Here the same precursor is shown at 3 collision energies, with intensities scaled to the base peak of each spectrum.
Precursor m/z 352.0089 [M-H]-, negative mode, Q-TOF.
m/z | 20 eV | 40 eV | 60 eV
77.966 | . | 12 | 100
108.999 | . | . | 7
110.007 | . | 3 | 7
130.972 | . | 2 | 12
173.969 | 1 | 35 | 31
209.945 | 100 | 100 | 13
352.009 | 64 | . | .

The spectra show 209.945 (C5H5ClNO2S2-) as the strongest signal at low energy, with 77.966 (NO2S-) taking its place at high energy.
1. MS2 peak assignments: 209.945 C5H5ClNO2S2-; 173.969 C5H4NO2S2-; 130.972 C5H4ClS-; 77.966 NO2S-
2. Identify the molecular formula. C12H16ClNO5S2
3. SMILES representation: Cc1cc(S(=O)(=O)NCC2(C(=O)O)CCOCC2)sc1Cl
4. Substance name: 4-[(5-chloro-4-methylthiophene-2-sulfonamido)methyl]oxane-4-carboxylic acid
